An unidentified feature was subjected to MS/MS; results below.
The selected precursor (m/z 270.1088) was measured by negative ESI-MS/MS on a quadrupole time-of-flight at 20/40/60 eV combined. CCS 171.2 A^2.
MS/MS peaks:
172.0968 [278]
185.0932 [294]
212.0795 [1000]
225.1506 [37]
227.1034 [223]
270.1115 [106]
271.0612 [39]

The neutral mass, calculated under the [M-H]- assumption, is 270.1088 + 1.0073 = 271.1161 Da.
Filtering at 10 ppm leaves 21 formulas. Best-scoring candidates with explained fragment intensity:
C11H17N3O5 -2.7 ppm, 96%
C9H16F3N3O3 +6.3 ppm, 96%
C9H22NO6P -8.8 ppm, 96%
Tied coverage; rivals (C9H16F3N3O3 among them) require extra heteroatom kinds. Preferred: C11H17N3O5, -2.7 ppm, RDBE 5.
Given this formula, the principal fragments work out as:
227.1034 C10H15N2O4-, loss of isocyanic acid (CHNO)
212.0795 C9H12N2O4-, loss of C2H4NO
172.0968 C8H14NO3-, loss of C3H2N2O2
Substructures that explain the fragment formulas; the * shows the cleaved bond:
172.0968 *CC(=O)NC1COCC1OCC
Hence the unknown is CCOC1COCC1NC(=O)Cn1nc(C)oc1=O, corresponding to C11H17N3O5.
